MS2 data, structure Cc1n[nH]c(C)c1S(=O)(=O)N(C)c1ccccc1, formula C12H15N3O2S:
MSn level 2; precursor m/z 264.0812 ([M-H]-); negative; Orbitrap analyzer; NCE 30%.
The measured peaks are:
# s [over 30%]
158.015
# m [5 to 30%]
94.053	110.048	264.081
